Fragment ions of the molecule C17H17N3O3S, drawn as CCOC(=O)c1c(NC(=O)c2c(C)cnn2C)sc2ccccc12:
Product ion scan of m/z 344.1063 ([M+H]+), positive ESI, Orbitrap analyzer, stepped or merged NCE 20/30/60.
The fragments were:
123.0550 ... 13.7 | 146.0056 ... 18.5 | 201.9957 ... 100.0 | 298.0648 ... 95.1 | 344.1065 ... 7.9
